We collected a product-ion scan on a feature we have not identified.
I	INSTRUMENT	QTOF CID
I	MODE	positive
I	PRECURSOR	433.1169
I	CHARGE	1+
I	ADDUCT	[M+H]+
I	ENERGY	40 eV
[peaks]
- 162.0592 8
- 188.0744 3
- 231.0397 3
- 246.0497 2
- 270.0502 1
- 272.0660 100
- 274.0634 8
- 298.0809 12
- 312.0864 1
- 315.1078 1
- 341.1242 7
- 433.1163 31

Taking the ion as [M+H]+, the neutral mass is 433.1169 - 1.0073 = 432.1096 Da.
My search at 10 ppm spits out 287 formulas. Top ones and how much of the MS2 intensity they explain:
C20H13FN8O3 +0.4 ppm, 100%
C12H14F6N8O3 +0.7 ppm, 100%
C20H21FN4O2S2 +1.5 ppm, 100%
No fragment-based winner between C20H21FN4O2S2 and C20H13FN8O3; C20H21FN4O2S2 is assigned (+1.5 ppm, RDBE 12).
My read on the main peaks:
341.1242 C18H18FN4S+, loss of C2H4O2S
298.0809 C16H13FN3S+, loss of C4H9NO2S
272.0660 C14H11FN3S+, loss of C6H11NO2S
162.0592 C6H12NO2S+, loss of C14H10FN3S
Fragments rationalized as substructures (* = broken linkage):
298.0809 *CCN(CC*)c1ncnc2scc(-c3ccc(F)cc3)c12
Formula C20H21FN4O2S2 - structure O=S1(=O)CCC(N2CCN(c3ncnc4scc(-c5ccc(F)cc5)c34)CC2)C1.
